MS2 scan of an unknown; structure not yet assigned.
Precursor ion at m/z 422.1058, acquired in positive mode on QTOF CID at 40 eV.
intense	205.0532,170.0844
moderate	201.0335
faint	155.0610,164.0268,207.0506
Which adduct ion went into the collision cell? [M+H]+
Empirical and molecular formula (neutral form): C18H20ClN5O3S
Any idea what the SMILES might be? CNS(=O)(=O)c1cc(C(=O)NC(c2ccc(Cl)cc2)c2nccn2C)n(C)c1
Name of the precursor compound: N-[(4-chlorophenyl)(1-methyl-1H-imidazol-2-yl)methyl]-1-methyl-4-(methylsulfamoyl)-1H-pyrrole-2-carboxamide
